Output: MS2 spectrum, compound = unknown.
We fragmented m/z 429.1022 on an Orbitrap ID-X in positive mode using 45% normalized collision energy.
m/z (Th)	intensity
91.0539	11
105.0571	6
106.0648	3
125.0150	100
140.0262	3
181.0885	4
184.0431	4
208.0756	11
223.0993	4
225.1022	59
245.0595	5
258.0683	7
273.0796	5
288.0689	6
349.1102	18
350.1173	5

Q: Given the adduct [M+H]+, what is the neutral mass? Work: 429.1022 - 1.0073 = 428.0949 Da.
Formula: C22H21ClN2O3S, -2.8 ppm, RDBE 13 (one of 146 candidates at 5 ppm).
Formulas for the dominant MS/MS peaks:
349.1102 C21H18ClN2O+, loss of CH4O2S
225.1022 C14H13N2O+, loss of C8H9ClO2S
208.0756 C14H10NO+, loss of C8H12ClNO2S
125.0150 C7H6Cl+, loss of C15H16N2O3S; chlorobenzyl
91.0539 C7H7+, loss of C15H15ClN2O3S; benzyl/tropylium
Fragment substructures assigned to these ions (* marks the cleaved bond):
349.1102 *N(Cc1ccc(C(=O)NCc2ccccc2Cl)cc1)c1ccccc1
225.1022 *NC(=O)c1ccc(CN(*)c2ccccc2)cc1
125.0150 *Cc1ccccc1Cl
The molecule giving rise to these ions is CS(=O)(=O)N(Cc1ccc(C(=O)NCc2ccccc2Cl)cc1)c1ccccc1 (C22H21ClN2O3S).
